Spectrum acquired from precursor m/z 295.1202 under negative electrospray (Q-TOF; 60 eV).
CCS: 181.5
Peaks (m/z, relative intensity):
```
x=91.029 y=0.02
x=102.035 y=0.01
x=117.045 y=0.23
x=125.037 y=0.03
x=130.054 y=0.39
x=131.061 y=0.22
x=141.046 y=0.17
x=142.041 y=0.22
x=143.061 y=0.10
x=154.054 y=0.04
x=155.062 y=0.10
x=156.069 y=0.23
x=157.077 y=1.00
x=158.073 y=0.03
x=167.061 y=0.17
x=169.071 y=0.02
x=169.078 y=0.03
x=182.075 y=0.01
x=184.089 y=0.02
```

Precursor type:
[M-H]-
neutral_monoisotopic_mass:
296.1273
The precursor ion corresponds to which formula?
C16H15N4O2-
Main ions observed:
157.077 C10H9N2-; 156.069 C10H8N2-; 130.054 C8H6N2-
Peak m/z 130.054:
C8H6N2-
The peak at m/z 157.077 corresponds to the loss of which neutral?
C6H6N2O2
Based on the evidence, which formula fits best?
C16H16N4O2
From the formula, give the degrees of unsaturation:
11
What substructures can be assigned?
amide; benzene ring; pyrrolidine; imidazole
What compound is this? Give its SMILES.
C1CCC(c2nc3ccccc3[nH]2)N1C(=O)c1cc(C)no1
